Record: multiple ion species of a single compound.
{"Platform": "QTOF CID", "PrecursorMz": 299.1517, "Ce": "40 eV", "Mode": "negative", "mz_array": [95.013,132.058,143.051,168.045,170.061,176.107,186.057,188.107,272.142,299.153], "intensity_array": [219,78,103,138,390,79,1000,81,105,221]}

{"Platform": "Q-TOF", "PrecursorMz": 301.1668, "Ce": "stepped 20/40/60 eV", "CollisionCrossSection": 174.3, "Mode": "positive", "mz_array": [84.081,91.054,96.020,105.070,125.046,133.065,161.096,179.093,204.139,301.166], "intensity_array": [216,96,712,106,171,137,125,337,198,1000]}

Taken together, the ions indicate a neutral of 300.1590 from 299.1517 as [M-H]-; 300.1595 from 301.1668 as [M+H]+.
Formula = C16H20N4O2
Fragments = from the [M-H]- precursor, 272.142 C15H18N3O2-
Smiles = CCOc1ccccc1C1CCN(C(=O)c2c[nH]nn2)CC1
